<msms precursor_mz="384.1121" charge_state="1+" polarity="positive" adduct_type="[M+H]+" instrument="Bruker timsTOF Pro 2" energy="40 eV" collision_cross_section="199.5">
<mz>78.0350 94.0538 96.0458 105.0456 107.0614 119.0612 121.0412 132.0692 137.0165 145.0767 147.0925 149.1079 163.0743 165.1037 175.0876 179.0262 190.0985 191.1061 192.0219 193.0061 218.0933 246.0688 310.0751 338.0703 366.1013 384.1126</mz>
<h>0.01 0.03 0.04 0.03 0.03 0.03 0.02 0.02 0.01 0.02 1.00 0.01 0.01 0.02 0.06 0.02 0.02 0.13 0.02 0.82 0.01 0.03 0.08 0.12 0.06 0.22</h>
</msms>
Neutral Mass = 383.1037
Precursor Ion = C20H19ClN3O3+
Fragments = 366.1013 C20H17ClN3O2+; 338.0703 C18H13ClN3O2+; 310.0751 C17H13ClN3O+; 193.0061 C10H6ClO2+; 147.0925 C9H11N2+
Neutral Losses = H2O (water) to 366.1013, C3H6O2 (C3H6O2 (methyl acetate or propionic acid)) to 310.0751
Formula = C20H18ClN3O3
Rdbe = 13
Groups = amide, lactam, benzene ring, pyridine, furan, aryl chloride
Smiles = Cc1c(C(=O)NC2CCCN(c3cccnc3)C2=O)oc2ccc(Cl)cc12
